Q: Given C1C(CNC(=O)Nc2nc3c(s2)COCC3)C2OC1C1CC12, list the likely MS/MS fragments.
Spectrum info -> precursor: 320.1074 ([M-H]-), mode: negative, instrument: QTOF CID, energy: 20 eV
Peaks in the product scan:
**abundant [over 30%]** 125.018,155.029,290.098,320.108
**less abundant [5 to 30%]** 150.998
